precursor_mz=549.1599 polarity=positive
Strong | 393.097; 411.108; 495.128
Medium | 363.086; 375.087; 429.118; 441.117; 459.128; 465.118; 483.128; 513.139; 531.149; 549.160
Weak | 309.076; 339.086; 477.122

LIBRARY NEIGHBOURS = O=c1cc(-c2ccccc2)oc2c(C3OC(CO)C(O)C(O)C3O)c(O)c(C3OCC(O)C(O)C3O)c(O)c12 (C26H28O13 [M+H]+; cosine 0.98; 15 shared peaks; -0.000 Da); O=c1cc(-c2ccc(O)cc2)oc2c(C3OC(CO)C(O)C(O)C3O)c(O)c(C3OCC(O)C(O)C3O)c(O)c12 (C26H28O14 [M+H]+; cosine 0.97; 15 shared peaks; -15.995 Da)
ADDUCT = [M+H]+
FORMULA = C26H28O13
PRECURSOR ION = C26H29O13+
FRAGMENTS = 495.128 C26H23O10+, 411.108 C22H19O8+, 393.097 C22H17O7+
RDBE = 13
CLASS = Flavonoid glycosides
GROUPS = phenol, alcohol, benzene ring
SMILES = O=c1cc(-c2ccccc2)oc2c(C3OCC(O)C(O)C3O)c(O)c(C3OC(CO)C(O)C(O)C3O)c(O)c12
NAME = Chrysin 6-C-glucoside 8-C-arabinoside
REPORTED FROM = Scutellaria baicalensis
INSTRUMENT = Orbitrap ID-X
COLLISION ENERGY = NCE 20
